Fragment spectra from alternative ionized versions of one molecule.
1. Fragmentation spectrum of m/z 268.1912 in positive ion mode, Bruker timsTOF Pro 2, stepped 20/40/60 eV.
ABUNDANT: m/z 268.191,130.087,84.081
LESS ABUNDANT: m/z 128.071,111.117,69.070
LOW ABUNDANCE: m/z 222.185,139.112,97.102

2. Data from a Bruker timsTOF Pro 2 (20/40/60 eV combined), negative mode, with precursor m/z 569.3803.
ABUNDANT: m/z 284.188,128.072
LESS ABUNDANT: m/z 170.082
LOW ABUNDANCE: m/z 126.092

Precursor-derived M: 285.1945 from 268.1912 as [M+H-H2O]+, 285.1938 from 569.3803 as [2M-H]-.
{"formula": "C15H27NO4", "fragments": "from the [M+H-H2O]+ precursor, 130.087 C6H12NO2+; 128.071 C6H10NO2+; 111.117 C8H15+; 84.081 C5H10N+; 69.070 C5H9+", "name": "(2R)-1-(3-hydroxy-3-propylhexanoyl)piperidine-2-carboxylic acid", "smiles": "CCCC(O)(CCC)CC(=O)N1CCCCC1C(=O)O"}
